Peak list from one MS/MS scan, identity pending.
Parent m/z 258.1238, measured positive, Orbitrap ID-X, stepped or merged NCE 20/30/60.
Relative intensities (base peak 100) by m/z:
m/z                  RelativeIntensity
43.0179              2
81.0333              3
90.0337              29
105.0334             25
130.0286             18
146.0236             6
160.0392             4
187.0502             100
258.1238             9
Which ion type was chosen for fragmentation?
[M+H]+
Write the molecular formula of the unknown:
C14H15N3O2
Propose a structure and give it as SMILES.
c1cccc(-c2nnc(C)o2)c1C(=O)N1CCCC1
